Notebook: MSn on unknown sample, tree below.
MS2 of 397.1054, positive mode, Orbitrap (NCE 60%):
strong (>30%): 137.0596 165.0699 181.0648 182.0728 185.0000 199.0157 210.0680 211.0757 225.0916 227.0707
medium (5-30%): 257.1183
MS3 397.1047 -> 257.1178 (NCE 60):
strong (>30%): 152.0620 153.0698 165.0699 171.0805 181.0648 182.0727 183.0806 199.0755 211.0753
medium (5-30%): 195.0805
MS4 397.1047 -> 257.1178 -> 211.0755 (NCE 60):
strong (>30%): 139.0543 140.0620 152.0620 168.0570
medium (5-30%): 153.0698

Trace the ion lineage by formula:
C18H22O8P+ -(C2H5O5P)-> C16H17O3+ -(C2H6O)-> C14H11O2+
ADDUCT	[M+H]+
FORMULA	C18H21O8P
SMILES	COc1ccc(C=Cc2cc(OC)c(OC)c(OC)c2)cc1OP(=O)(O)O
NAME	Fosbretabulin
